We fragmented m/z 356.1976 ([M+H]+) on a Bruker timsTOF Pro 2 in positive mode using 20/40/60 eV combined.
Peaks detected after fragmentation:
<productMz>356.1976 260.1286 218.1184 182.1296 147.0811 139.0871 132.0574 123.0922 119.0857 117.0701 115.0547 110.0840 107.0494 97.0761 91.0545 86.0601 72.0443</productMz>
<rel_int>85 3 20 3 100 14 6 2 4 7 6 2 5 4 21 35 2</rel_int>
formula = C20H25N3O3
smiles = COc1ccc2c(c1)C(C(=O)N1CCOCC1c1c(C)n[nH]c1C)CC2
